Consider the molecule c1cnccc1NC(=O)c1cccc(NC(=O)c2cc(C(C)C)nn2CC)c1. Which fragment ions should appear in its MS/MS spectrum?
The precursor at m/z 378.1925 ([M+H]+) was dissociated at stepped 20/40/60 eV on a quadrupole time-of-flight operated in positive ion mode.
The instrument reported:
major (30-100%):
165.103, 284.140, 378.193
moderate (5-30%):
96.044, 135.056, 137.071, 137.108, 146.024
minor (0-5%):
77.039, 90.034, 173.071, 184.076
CCS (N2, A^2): 210.8
